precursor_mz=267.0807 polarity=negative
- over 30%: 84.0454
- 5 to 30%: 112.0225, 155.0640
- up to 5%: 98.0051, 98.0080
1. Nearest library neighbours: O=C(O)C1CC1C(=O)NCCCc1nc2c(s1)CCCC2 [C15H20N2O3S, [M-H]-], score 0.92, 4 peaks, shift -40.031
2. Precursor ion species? [M-H]-
3. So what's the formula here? C12H16N2O3S
4. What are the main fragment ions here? 155.0640 C7H11N2S-; 112.0225 C5H6NS-; 84.0454 C4H6NO-
5. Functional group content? carboxylic acid; amide; thiazole
6. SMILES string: C(CCNC(=O)C1(C(=O)O)CC1)c1nc(C)cs1
7. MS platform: Bruker timsTOF Pro 2
8. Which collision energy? 40 eV
9. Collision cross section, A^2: 169.7
